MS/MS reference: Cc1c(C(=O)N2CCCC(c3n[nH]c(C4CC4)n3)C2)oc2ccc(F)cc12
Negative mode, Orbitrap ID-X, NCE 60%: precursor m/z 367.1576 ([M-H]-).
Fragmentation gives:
[191.1300,100] | [121.0456,81] | [122.0722,45] | [41.9982,37] | [134.0718,31] | [121.0643,27] | [189.1143,24] | [149.0405,19]
